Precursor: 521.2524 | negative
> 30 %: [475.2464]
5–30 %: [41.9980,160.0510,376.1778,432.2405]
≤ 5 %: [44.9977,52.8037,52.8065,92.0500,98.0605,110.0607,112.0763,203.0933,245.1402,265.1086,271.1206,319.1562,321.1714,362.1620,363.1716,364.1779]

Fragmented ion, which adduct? [M+HCOO]-. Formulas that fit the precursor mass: C28H35F3O3 (+0.8 ppm), C22H41Cl2F3N2O (-1.3 ppm), C26H32N6O3 (+1.3 ppm); 86 CHNOPSFCl formulas within 5 ppm. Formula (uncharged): C26H32N6O3. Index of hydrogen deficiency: 14. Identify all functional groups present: amide, aniline nitrogen, benzene ring, pyridine, piperidine, piperazine. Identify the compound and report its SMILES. O=C(Nc1ccc(N2CCN(C(=O)C3CC3)CC2)nc1)c1ccc(N2CCCC(C(N)=O)C2)cc1. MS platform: Orbitrap ID-X, MSn scans merged into one pseudo-MS2. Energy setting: stepped or merged NCE 15/20/40/60.
